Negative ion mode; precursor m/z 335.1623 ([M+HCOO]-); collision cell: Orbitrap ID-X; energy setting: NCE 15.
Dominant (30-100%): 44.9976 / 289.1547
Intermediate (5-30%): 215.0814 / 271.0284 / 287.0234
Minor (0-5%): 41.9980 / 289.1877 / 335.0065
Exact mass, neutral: 290.1630. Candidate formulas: C13H23FN2O4 (-0.3 ppm), C9H22N8OS (+1.3 ppm), C16H22N2O3 (+3.6 ppm); 7 CHNOPSFCl formulas within 5 ppm. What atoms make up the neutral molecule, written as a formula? C16H22N2O3. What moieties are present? alcohol; carbamate; benzene ring; indole. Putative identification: Boc-d-tryptophanol. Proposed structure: CC(C)(C)OC(=O)NC(CO)Cc1c[nH]c2ccccc12.
